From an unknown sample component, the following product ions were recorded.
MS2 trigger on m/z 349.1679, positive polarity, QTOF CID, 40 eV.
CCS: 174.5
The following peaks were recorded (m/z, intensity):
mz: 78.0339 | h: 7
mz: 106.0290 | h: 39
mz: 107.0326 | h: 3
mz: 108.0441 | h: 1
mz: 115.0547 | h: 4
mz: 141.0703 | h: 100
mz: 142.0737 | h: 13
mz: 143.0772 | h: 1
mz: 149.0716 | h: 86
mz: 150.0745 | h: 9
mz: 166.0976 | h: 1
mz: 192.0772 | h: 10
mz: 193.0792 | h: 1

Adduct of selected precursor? [M+H]+
Determine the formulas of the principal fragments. 149.0716 C8H9N2O+, 141.0703 C11H9+, 106.0290 C6H4NO+
Fragment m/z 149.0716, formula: C8H9N2O+
Give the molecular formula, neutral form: C20H20N4O2
Equivalents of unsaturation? 13
Tentative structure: O=C(NCCNC(=O)c1cccnc1)NCc1ccc2ccccc2c1
